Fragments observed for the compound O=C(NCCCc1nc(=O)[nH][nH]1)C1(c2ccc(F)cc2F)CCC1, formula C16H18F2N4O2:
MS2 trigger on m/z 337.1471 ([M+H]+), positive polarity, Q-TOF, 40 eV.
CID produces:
#m/z	intensity %
126.0668	14
127.0360	53
139.0359	28
147.0610	6
152.0438	3
165.0516	3
167.0674	100
Collision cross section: 179.6
